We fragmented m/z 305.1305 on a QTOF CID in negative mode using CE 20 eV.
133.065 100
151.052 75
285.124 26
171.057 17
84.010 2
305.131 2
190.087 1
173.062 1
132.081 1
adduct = [M-H]-
formula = C16H19FN2O3
neutral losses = FH (hydrogen fluoride) to 285.124
smiles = NC(=O)C1CC(F)CN1C(=O)COc1ccc2c(c1)CCC2
